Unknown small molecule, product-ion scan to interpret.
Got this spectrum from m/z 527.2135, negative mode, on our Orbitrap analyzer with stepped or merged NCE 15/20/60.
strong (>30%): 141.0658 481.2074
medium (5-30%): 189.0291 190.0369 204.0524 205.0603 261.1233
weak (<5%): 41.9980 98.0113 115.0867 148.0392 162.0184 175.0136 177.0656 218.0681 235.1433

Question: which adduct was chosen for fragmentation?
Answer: [M+HCOO]-
Question: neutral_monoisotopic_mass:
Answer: 482.2165
Question: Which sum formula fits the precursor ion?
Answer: C26H31N4O8-
Question: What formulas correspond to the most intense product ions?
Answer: 481.2074 C25H29N4O6-; 261.1233 C14H17N2O3-; 205.0603 C10H9N2O3-; 189.0291 C9H5N2O3-; 141.0658 C6H9N2O2-
Question: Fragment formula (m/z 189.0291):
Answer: C9H5N2O3-
Question: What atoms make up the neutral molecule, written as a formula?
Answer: C25H30N4O6
Question: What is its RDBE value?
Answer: 13
Question: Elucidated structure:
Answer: COc1cc2ncn(CC(=O)NC(C(=O)NCCc3ccc(O)cc3)C(C)C)c(=O)c2cc1OC
